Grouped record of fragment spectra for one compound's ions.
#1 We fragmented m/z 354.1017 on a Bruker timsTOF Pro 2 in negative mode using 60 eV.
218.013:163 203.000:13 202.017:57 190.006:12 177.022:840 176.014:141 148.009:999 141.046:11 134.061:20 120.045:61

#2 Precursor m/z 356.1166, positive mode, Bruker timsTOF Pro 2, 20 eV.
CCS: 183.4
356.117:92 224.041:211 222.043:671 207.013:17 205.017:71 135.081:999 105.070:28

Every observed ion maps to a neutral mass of 355.1090 from 354.1017 as [M-H]-, 355.1093 from 356.1166 as [M+H]+.
1. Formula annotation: C19H18ClN3O2
2. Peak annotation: from the [M-H]- precursor, 218.013 C10H5ClN3O-; 202.017 C10H5ClN3-; 177.022 C9H6ClN2-
3. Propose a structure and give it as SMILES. COc1cccc(C(C)NC(=O)c2c[nH]nc2-c2ccc(Cl)cc2)c1
